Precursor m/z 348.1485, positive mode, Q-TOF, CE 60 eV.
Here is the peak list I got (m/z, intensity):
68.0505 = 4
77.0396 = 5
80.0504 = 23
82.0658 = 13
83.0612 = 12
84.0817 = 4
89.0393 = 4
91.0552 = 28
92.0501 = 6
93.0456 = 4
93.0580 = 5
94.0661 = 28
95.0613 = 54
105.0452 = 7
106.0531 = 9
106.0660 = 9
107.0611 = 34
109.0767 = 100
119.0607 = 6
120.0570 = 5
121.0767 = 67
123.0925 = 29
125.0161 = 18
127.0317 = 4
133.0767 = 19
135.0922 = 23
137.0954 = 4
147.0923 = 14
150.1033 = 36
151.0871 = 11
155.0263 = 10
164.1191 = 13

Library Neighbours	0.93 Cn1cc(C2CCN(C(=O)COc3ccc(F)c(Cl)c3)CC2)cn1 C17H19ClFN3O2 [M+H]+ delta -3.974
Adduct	[M+H]+
Formula	C18H22ClN3O2
Diagnostic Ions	125.0161 = chlorobenzyl
Smiles	Cc1ccc(Cl)c(OCC(=O)N2CCC(c3cnn(C)c3)CC2)c1
Name	2-(2-chloro-5-methylphenoxy)-1-[4-(1-methyl-1H-pyrazol-4-yl)piperidin-1-yl]ethan-1-one
